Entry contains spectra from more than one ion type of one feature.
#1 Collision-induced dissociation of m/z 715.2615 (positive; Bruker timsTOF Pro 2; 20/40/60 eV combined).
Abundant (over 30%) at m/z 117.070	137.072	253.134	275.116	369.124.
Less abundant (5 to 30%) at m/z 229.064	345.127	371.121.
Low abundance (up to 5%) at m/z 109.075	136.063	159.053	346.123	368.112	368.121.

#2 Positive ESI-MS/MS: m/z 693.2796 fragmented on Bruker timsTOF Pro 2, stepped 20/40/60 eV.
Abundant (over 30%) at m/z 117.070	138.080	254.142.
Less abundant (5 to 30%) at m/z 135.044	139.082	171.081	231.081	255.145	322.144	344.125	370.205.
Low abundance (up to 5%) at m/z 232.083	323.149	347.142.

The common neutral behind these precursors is 346.1361 from 715.2615 as [2M+Na]+; 346.1362 from 693.2796 as [2M+H]+.
Formula	C18H22N2O3S
Fragments	from the [2M+Na]+ precursor, 369.124 C18H22N2NaO3S+; 275.116 C16H16N2NaO+; 253.134 C16H17N2O+; 137.072 C7H9N2O+; 117.070 C9H9+
Smiles	CCS(=O)(=O)Nc1ccc(NC2CCc3ccccc32)cc1OC
Name	N-{4-[(2,3-dihydro-1H-inden-1-yl)amino]-2-methoxyphenyl}ethane-1-sulfonamide
